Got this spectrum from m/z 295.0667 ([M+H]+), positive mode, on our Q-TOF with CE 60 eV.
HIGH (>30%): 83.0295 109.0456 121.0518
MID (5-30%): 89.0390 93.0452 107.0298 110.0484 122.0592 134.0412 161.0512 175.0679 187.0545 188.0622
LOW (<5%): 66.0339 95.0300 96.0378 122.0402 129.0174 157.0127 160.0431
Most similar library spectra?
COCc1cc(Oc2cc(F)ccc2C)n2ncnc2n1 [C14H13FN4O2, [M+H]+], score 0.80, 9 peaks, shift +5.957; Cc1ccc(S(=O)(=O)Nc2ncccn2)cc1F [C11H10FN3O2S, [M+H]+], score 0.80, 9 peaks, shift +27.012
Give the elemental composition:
C12H11FN4O2S
Which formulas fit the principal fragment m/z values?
109.0456 C7H6F+, 107.0298 C7H4F+, 96.0378 C6H5F+, 95.0300 C6H4F+, 89.0390 C7H5+
Loss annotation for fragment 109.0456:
C5H6N4O2S
Any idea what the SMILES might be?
Cc1ccc(S(=O)(=O)Nc2[nH]nc(C)c2C#N)cc1F
